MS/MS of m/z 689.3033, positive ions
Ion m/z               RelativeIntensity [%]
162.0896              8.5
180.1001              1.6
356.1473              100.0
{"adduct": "[2M+Na]+", "formula": "C18H23NO5", "groups": "carboxylic acid, amide, benzene ring, piperidine", "smiles": "O=C(O)CCC1CCCCN1C(=O)Cc1ccc2c(c1)OCCO2", "instrument": "Bruker timsTOF Pro 2", "collision_energy": "60 eV", "ccs": "249.3"}
